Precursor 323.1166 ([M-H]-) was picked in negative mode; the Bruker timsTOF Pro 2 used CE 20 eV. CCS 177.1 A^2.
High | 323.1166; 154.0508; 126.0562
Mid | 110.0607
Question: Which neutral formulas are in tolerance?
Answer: C16H21ClN2O3 (-0.6 ppm), C14H20N4O3S (-5.4 ppm), C14H26ClO4P (-5.7 ppm); 48 CHNOPSFCl formulas within 10 ppm
Question: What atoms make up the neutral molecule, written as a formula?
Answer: C16H21ClN2O3
Question: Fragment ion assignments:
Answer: 154.0508 C7H8NO3-, 126.0562 C6H8NO2-, 110.0607 C6H8NO-
Question: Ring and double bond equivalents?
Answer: 7
Question: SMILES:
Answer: CC(c1ccc(Cl)cc1)N(C)C(=O)CN1CCCC1C(=O)O
